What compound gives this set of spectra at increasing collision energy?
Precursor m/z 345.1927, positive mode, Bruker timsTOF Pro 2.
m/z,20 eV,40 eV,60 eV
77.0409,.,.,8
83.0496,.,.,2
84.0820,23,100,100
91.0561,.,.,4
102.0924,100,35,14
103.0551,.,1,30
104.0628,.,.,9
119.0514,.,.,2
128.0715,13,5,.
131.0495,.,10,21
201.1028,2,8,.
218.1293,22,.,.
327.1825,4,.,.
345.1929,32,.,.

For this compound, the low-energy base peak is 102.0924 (C5H12NO+) and the high-energy base peak is 84.0820 (C5H10N+).
{"adduct": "[M+H]+", "formula": "C18H24N4O3", "smiles": "CCc1noc(-c2ccc(CCNC(=O)N3CCCC(O)C3)cc2)n1"}
